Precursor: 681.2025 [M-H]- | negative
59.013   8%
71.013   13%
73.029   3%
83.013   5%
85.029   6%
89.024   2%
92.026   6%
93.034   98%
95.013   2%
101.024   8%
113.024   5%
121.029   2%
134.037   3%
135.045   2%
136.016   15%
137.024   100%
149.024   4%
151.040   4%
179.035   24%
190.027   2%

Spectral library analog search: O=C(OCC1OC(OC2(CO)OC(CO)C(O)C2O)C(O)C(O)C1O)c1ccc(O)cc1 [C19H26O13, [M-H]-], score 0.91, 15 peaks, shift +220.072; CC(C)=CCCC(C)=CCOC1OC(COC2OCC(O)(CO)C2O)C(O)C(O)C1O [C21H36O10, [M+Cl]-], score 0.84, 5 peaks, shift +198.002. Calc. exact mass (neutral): 682.2109. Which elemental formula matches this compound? C31H38O17. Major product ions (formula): 179.035 C9H7O4-; 137.024 C7H5O3-; 136.016 C7H4O3-; 101.024 C4H5O3-; 93.034 C6H5O-; 92.026 C6H4O-; 71.013 C3H3O2-; 59.013 C2H3O2-. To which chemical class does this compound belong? Hydroxycinnamic acids and derivatives. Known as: Tenuifoliside A. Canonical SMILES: COc1cc(C=CC(=O)OC2C(O)C(CO)OC2(CO)OC2OC(COC(=O)c3ccc(O)cc3)C(O)C(O)C2O)cc(OC)c1OC. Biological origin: Polygala tenuifolia, Polygala sibirica. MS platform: Orbitrap ID-X. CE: NCE 60.
